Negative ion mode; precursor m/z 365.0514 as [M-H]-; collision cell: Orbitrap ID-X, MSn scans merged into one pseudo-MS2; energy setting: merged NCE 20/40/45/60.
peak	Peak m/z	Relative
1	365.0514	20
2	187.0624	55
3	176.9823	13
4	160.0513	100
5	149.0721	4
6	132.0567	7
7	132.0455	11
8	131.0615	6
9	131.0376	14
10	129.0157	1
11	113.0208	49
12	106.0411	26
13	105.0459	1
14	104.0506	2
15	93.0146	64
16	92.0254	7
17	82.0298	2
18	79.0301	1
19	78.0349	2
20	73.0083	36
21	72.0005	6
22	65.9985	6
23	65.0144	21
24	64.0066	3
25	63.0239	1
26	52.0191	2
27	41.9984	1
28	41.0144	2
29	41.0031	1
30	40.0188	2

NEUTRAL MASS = 366.0598
CANDIDATE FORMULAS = C9H15Cl2F3N6O2 (+0.3 ppm), C11H11N8O5P (-0.9 ppm), C13H14F3N2O5P (-1.5 ppm), C15H12F2N4O3S (-3.1 ppm), C20H12ClFN2O2 (+4.2 ppm); 81 CHNOPSFCl formulas within 5 ppm
FORMULA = C15H12F2N4O3S
PRECURSOR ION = C15H11F2N4O3S-
FRAGMENTS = 187.0624 C9H7N4O-, 160.0513 C8H6N3O-, 113.0208 C6H3F2-, 93.0146 C6H2F-, 73.0083 C6H-
SMILES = O=c1c2c(nc3cc[nH]n13)CCN(S(=O)(=O)c1cc(F)cc(F)c1)C2
